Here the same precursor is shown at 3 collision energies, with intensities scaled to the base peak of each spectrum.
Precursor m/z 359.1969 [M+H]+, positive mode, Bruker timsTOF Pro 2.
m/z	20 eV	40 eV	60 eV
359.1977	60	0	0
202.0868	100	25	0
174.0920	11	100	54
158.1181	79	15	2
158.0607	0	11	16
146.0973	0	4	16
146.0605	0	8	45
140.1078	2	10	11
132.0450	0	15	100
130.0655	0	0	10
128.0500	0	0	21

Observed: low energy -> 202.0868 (C12H12NO2+) base peak; high energy -> 132.0450 (C8H6NO+) base peak.
Molecular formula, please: C20H26N2O4. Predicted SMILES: O=C(O)CCC1CCCCN1C(=O)CCC1Cc2ccccc2NC1=O.
